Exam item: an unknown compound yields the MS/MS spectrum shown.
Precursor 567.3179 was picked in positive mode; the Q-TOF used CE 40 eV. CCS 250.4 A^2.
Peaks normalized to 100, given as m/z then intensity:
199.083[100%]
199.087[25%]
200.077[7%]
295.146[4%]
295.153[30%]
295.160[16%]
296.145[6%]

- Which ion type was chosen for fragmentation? [2M+Na]+
- What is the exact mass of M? 272.1637
- Which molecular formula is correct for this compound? C15H20N4O
- Sum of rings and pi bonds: 8
- Groups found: amide; pyridine; pyrazole
- Output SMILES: O=C(CC(C)n1nc(C)cc1C)Nc1cc(C)ccn1
